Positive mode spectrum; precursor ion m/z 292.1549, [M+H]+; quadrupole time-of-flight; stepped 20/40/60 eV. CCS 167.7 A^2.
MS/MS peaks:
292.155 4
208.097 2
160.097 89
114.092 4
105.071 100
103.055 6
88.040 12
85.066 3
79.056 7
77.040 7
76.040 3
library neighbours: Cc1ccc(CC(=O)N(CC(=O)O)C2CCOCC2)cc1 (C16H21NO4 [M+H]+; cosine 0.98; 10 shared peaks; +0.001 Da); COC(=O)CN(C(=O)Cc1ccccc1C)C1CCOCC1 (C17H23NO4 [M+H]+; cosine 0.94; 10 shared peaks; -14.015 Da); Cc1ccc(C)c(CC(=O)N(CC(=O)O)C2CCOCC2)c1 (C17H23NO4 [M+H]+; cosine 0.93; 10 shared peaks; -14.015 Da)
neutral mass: 291.1471
candidate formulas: C16H21NO4 (+1.9 ppm), C13H22FNO5 (-2.0 ppm), C9H18F5N5 (-2.1 ppm), C10H22N5O3P (+5.5 ppm); 17 CHNOPSFCl formulas within 10 ppm
formula: C16H21NO4
precursor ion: C16H22NO4+
fragments: 160.097 C7H14NO3+, 105.071 C8H9+, 88.040 C3H6NO2+
name: 2-[2-(3-methylphenyl)-N-(oxan-4-yl)acetamido]acetic acid
smiles: Cc1cccc(CC(=O)N(CC(=O)O)C2CCOCC2)c1
